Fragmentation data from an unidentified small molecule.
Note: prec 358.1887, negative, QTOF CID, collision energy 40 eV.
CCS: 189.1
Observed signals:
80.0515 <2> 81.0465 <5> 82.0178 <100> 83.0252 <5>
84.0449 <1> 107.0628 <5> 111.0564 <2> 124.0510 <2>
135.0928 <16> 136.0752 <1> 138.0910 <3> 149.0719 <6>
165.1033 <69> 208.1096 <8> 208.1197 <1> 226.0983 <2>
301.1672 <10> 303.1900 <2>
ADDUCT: [M-H]-
PRECURSOR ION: C18H24N5O3-
FORMULA: C18H25N5O3
SMILES: Cc1c(C(=O)NC2CCCC2Oc2cn[nH]c2)cnn1C1CCOCC1
